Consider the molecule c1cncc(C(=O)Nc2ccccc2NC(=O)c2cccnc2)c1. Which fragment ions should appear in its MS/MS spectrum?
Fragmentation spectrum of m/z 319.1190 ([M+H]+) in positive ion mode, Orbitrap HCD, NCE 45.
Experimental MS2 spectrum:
major, >30%: 106.029 [C6H4NO+],301.109 [C18H13N4O+],319.119 [C18H15N4O2+]. moderate, 5-30%: 78.034 [C5H4N+],80.049 [C5H6N+],197.071 [C12H9N2O+],240.077 [C13H10N3O2+]. minor, <5%: 65.038,93.033,96.044,213.090.
